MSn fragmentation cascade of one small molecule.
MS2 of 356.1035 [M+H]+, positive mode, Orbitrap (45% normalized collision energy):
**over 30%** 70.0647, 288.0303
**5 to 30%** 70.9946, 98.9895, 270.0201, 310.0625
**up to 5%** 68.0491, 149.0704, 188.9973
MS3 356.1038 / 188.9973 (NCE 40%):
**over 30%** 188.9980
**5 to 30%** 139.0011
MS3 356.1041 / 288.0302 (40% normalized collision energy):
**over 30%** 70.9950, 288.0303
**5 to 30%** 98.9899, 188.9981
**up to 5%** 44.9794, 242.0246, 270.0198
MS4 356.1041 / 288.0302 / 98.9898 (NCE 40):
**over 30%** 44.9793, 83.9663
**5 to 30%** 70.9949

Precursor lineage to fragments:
C16H17F3N3OS+, minus CH9FN2 gives C15H8F2NOS+
{"formula": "C16H16F3N3OS", "smiles": "Cc1sc(-c2ccc(C(F)(F)F)cc2)nc1C(=O)N1CCC(N)C1"}
